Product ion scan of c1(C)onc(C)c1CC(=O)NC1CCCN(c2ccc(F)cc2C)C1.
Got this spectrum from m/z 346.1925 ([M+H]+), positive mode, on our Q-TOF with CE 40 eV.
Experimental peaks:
ions <- data.frame(mz = c(221.1289, 192.1188, 190.1032, 180.1023, 177.0953, 164.0874, 150.0717, 149.0640, 138.0718, 136.0560, 110.0603, 84.0814),
  intensity = c(17, 100, 4, 2, 11, 16, 4, 3, 4, 11, 4, 7),
  label = c("C12H17N2O2+", "C12H15FN+", "C12H13FN+", "C10H14NO2+", "C11H12FN+", "C10H11FN+", "C9H9FN+", "C9H8FN+", "C8H9FN+", "C8H7FN+", "C6H8NO+", "C5H10N+"))
Collision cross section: 184.8
